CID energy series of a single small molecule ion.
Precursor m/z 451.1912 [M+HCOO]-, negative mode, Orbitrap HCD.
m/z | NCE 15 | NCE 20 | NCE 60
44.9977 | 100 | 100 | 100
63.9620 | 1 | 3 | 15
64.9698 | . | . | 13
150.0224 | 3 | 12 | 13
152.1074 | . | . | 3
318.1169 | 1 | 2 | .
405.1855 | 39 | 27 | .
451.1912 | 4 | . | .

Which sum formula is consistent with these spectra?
C21H30N2O4S
Inferred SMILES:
O=C(CC1CC2CCC1C2)NCc1ccccc1CS(=O)(=O)N1CCOCC1
